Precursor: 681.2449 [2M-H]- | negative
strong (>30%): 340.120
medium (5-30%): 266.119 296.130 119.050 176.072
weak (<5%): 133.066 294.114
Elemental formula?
C19H19NO5
Major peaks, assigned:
340.120 C19H18NO5-; 296.130 C18H18NO3-; 266.119 C17H16NO2-
Ring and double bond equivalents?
11
Identify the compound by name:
5-{[(3,4-dihydro-2H-1-benzopyran-4-yl)formamido]methyl}-2-methoxybenzoic acid
Write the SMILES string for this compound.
COc1ccc(CNC(=O)C2CCOc3ccccc32)cc1C(=O)O
Which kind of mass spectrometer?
Bruker timsTOF Pro 2
Collision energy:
stepped 20/40/60 eV
Collision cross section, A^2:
254.0
